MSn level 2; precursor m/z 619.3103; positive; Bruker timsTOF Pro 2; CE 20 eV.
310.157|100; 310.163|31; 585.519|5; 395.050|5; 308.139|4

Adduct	[2M+H]+
Neutral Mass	309.1511
Formula	C15H23N3O2S
